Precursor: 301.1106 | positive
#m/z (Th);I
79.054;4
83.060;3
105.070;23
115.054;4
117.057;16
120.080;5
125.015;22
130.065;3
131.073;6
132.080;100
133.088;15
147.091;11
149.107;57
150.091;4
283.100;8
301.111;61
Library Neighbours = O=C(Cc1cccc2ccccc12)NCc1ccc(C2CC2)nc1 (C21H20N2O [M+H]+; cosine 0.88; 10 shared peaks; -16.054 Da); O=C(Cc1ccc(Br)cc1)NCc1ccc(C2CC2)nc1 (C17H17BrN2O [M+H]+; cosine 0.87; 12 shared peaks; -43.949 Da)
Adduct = [M+H]+
Formula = C17H17ClN2O
Fragments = 149.107 C9H13N2+, 132.080 C9H10N+, 125.015 C7H6Cl+
Smiles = O=C(Cc1ccc(Cl)cc1)NCc1cncc(C2CC2)c1
Instrument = Orbitrap ID-X
Collision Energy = NCE 45
